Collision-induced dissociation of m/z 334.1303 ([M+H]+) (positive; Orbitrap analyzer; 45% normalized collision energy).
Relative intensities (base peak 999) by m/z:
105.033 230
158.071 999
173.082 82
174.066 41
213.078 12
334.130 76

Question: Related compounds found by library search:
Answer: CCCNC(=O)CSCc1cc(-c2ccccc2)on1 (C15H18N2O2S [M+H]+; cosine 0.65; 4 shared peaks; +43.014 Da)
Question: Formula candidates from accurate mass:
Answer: C18H15N5O2 (+1.3 ppm), C16H20N3O3P (-3.6 ppm), C13H16ClN9 (+3.9 ppm), C9H21ClFN5O5 (+4.5 ppm); 30 CHNOPSFCl formulas within 5 ppm
Question: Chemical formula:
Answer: C18H15N5O2
Question: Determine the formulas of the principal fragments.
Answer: 174.066 C9H8N3O+; 173.082 C9H9N4+; 158.071 C9H8N3+; 105.033 C7H5O+
Question: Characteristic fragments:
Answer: 105.033 = benzoyl
Question: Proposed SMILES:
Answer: c1(CNC(=O)c2ccccc2)nc(-c2ccc3c(c2)ncn3C)no1
Question: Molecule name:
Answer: N-{[3-(1-METHYL-1H-1,3-BENZODIAZOL-5-YL)-1,2,4-OXADIAZOL-5-YL]METHYL}BENZAMIDE
